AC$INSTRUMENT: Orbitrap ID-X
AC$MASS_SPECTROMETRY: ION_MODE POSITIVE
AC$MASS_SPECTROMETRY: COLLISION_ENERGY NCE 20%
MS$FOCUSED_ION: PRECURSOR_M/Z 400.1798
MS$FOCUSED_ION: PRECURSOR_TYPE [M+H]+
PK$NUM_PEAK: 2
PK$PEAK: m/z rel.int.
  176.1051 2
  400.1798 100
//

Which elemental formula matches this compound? C20H25N5O2S. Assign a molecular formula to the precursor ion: C20H26N5O2S+. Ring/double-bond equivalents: 11. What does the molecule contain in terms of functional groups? sulfonamide; benzene ring; pyrrolidine; pyrazole; pyrimidine. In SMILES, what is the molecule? Cc1cc(N2CCC(N(C)S(=O)(=O)Cc3ccccc3)C2)n2nc(C)cc2n1. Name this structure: N-(1-{2,5-dimethylpyrazolo[1,5-a]pyrimidin-7-yl}pyrrolidin-3-yl)-N-methyl-1-phenylmethanesulfonamide.
